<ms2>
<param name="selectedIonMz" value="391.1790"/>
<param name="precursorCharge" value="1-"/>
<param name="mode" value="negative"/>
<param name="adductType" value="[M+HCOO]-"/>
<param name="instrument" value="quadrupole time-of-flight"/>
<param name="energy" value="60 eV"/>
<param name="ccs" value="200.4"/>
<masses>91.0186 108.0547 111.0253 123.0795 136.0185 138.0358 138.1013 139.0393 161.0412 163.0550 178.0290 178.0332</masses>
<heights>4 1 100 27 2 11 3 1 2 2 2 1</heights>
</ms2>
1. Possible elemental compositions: C18H23FN4O2 (+0.8 ppm), C15H29F3O3S (+5.3 ppm), C21H30S2 (+5.5 ppm), C18H26N4OS (-5.6 ppm), C11H28FN4O5P (+7.7 ppm); 42 CHNOPSFCl formulas within 10 ppm
2. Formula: C18H23FN4O2
3. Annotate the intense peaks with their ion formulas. 138.0358 C7H5FNO-; 111.0253 C6H4FO-; 91.0186 C6H3O-
4. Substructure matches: urea, benzene ring, pyrazole, aryl fluoride
5. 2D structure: CC(C)c1nn(C)cc1NC(=O)NC1CCCOc2cc(F)ccc21
6. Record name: 1-(8-fluoro-2,3,4,5-tetrahydro-1-benzoxepin-5-yl)-3-[1-methyl-3-(propan-2-yl)-1H-pyrazol-4-yl]urea
